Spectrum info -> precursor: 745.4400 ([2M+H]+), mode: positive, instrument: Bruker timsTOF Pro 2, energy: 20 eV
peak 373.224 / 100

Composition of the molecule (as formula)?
C20H28N4O3
